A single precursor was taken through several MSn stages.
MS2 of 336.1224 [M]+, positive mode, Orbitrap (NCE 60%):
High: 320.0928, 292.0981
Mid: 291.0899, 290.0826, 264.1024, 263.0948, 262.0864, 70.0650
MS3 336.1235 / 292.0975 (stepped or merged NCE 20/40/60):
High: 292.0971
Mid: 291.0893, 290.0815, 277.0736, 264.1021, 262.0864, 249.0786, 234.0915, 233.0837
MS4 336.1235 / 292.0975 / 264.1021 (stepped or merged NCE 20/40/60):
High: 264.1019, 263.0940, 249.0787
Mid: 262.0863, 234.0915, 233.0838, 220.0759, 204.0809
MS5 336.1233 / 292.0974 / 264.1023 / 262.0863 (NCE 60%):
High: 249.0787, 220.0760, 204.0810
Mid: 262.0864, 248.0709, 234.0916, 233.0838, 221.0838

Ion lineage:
C20H18NO4+, minus C2H4O gives C18H14NO3+, minus CO gives C17H14NO2+, minus H2 gives C17H12NO2+
FORMULA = C20H18NO4+
NP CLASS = Alkaloids; Tyrosine alkaloids
SMILES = COc1cc2c(cc1OC)-c1cc3ccc4c(c3c[n+]1CC2)OCO4
NAME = Epiberberine
MAIN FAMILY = Ranunculaceae
